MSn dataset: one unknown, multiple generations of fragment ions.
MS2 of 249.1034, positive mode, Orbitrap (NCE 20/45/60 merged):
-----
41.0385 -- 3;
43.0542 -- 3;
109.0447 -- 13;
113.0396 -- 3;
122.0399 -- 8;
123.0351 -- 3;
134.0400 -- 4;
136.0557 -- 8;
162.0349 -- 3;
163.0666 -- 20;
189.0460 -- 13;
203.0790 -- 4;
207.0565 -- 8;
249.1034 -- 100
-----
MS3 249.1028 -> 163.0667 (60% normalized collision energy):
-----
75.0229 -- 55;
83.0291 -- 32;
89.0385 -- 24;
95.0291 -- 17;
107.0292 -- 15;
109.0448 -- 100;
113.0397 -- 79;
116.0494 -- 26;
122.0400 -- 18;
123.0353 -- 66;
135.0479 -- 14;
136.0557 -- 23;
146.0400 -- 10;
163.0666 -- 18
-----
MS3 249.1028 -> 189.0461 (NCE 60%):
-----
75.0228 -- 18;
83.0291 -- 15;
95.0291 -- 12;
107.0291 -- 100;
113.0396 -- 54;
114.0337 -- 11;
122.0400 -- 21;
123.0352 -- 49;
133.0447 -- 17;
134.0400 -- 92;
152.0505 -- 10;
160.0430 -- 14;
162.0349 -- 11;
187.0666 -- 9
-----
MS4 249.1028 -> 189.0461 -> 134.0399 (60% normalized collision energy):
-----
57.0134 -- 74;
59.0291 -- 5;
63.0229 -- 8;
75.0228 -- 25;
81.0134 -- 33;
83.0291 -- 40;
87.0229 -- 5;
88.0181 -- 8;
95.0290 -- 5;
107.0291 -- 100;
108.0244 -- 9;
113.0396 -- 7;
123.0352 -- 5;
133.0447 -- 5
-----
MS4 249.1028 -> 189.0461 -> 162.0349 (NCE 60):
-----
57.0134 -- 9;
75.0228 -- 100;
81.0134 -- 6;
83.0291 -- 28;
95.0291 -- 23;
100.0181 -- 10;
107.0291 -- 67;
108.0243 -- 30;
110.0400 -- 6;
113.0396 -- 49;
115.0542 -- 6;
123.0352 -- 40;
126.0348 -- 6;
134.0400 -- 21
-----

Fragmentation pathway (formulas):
C13H14FN2O2+ -(C4H6O2)-> C9H8FN2+
C13H14FN2O2+ -(C3H8O)-> C10H6FN2O+ -(C2HNO)-> C8H5FN+
C13H14FN2O2+ -(C3H8O)-> C10H6FN2O+ -(CHN)-> C9H5FNO+
{"adduct": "[M+H]+", "formula": "C13H13FN2O2", "smiles": "CC(C)c1c(C(=O)O)cnn1-c1ccc(F)cc1"}
